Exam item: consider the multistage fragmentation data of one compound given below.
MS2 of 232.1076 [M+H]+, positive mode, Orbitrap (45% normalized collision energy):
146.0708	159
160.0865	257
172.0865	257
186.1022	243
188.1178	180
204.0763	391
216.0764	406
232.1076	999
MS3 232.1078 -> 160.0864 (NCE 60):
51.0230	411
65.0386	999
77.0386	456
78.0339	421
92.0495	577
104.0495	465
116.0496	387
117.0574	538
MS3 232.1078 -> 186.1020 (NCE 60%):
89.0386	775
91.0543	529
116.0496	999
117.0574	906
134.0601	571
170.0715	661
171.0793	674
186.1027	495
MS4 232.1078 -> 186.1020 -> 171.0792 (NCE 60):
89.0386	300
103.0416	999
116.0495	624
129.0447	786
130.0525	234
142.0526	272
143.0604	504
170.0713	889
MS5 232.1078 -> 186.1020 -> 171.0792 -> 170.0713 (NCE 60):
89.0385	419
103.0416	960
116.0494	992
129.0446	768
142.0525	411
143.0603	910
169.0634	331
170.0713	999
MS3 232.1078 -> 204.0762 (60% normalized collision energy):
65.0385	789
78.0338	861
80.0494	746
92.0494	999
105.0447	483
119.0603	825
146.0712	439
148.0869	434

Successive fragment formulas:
C12H14N3O2+ -(C3H4O2)-> C9H10N3+
C12H14N3O2+ -(CH2O2)-> C11H12N3+ -(CH3)-> C10H9N3+ -(H)-> C10H8N3+
C12H14N3O2+ -(C2H4)-> C10H10N3O2+
Formula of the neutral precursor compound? C12H13N3O2. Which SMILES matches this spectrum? Cc1nn(C)c2nc(C3CC3)cc(C(=O)O)c12. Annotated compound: 6-cyclopropyl-1,3-dimethyl-1H-pyrazolo[3,4-b]pyridine-4-carboxylic acid.
